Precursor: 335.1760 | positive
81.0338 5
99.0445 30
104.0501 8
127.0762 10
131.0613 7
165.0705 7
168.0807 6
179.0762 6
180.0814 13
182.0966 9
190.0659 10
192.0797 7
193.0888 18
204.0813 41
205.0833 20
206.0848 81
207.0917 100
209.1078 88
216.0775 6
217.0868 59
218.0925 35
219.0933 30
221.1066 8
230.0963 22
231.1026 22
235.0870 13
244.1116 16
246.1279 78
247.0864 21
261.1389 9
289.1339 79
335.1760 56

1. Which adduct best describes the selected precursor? [M+H]+
2. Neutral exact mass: 334.1681
3. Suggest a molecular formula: C21H22N2O2
4. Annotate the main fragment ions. 289.1339 C19H17N2O+, 219.0933 C15H11N2+, 209.1078 C14H13N2+, 207.0917 C14H11N2+, 206.0848 C14H10N2+
5. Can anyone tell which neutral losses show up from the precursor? C2H6O (ethanol) to 289.1339
6. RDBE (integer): 12
7. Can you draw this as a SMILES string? CCOC1CC(C(=O)Nc2c(-c3ccccc3)[nH]c3ccccc23)C1
8. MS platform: Bruker timsTOF Pro 2
9. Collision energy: 20/40/60 eV combined
10. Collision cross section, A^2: 181.6
